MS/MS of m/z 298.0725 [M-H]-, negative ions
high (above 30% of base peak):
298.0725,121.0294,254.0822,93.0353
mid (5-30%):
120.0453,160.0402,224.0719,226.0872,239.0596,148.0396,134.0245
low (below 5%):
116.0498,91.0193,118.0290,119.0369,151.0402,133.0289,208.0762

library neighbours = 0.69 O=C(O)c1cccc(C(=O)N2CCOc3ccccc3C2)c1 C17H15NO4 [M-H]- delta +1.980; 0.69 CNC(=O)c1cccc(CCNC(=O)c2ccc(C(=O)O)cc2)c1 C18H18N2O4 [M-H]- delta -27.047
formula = C16H13NO5
groups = carboxylic acid, amide, benzene ring
smiles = O=C(O)c1ccc(C(=O)NCc2cccc3c2OCO3)cc1
instrument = Bruker timsTOF Pro 2
collision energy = 20/40/60 eV combined
ccs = 182.4
